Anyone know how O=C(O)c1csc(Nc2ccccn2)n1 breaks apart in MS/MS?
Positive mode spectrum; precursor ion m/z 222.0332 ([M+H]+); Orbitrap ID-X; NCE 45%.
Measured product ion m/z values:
• 105.0447 — 100
• 176.0278 — 37 = C8H6N3S+
• 96.0443 — 13
• 71.9901 — 11
• 136.0090 — 8
• 222.0335 — 7 = C9H8N3O2S+
• 204.0226 — 4 = C9H6N3OS+
• 78.0338 — 3 = C5H4N+
• 132.0556 — 2
• 44.9794 — 2
